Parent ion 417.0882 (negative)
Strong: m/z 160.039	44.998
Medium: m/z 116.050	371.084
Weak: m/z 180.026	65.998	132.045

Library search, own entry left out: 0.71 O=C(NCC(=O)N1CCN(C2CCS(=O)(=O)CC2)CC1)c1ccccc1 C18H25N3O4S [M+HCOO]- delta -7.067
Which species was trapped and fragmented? [M+HCOO]-
Write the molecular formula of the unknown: C19H14F2N2O4
What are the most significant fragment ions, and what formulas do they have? 371.084 C19H13F2N2O4-, 160.039 C9H6NO2-, 116.050 C8H6N-, 44.998 CHO2-
Output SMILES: O=C(CNC(=O)c1ccccc1)OCc1cc(-c2ccc(F)cc2F)on1
Instrument: Orbitrap ID-X
Which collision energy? merged NCE 15/20/60
